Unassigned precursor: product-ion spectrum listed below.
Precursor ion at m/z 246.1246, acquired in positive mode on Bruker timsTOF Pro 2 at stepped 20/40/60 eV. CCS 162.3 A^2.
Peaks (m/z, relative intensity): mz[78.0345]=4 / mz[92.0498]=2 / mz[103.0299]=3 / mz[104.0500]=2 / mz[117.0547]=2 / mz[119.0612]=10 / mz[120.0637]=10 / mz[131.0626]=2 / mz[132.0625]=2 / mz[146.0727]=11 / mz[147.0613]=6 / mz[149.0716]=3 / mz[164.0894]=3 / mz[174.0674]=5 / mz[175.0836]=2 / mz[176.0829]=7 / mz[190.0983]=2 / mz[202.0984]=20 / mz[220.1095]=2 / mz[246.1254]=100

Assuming [M+H]+, subtracting the adduct gives 246.1246 - 1.0073 = 245.1173 Da for the neutral.
For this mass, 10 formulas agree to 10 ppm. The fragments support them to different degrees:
C10H16FN3O3 -1.0 ppm, 12%
C5H17ClFN7O +2.5 ppm, 28%
C13H15N3O2 +3.7 ppm, 75%
C8H16ClN7 +7.1 ppm, 46%
C8H15F4N3O +9.0 ppm, 40%
C13H15N3O2 explains the most fragment signal, so it is taken as the formula (+3.7 ppm, 8 rings plus double bonds).
Major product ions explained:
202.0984 C11H12N3O+, loss of C2H4O
176.0829 C9H10N3O+, loss of C4H6O
174.0674 C9H8N3O+, loss of C4H8O
146.0727 C8H8N3+, loss of C5H8O2
119.0612 C7H7N2+, loss of C6H9NO2
With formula C13H15N3O2, the structure that explains the spectrum is c1cc(N2CCOCC2)ncc1C(=O)NCC#C.
